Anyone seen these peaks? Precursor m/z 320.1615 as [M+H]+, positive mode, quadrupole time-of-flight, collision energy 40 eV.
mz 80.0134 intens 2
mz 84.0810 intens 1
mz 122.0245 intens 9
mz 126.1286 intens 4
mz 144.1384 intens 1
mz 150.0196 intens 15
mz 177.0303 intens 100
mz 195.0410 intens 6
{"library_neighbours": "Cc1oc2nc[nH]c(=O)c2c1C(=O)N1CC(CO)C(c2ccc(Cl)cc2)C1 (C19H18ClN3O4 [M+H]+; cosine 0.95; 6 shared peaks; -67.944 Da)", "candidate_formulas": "C14H26NO5P (-2.0 ppm), C16H21N3O4 (+3.2 ppm), C16H22ClN5 (-6.7 ppm), C11H21F4N3O3 (+7.3 ppm), C16H24ClF2NO (+8.7 ppm); 32 CHNOPSFCl formulas within 10 ppm", "formula": "C16H21N3O4", "name": "5-[3-(hydroxymethyl)-3-propylpyrrolidine-1-carbonyl]-6-methyl-3H,4H-furo[2,3-d]pyrimidin-4-one", "smiles": "CCCC1(CO)CCN(C(=O)c2c(C)oc3nc[nH]c(=O)c23)C1"}
